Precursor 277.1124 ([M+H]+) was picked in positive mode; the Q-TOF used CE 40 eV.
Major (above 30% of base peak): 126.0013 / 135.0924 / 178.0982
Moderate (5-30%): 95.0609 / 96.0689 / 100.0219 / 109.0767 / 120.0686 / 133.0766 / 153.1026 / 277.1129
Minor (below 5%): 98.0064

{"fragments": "178.0982 C9H12N3O+, 135.0924 C8H11N2+, 133.0766 C8H9N2+, 126.0013 C5H4NOS+, 120.0686 C7H8N2+", "formula": "C13H16N4OS", "smiles": "Cc1cn2c(n1)CCC(NC(=O)c1csc(C)n1)C2"}
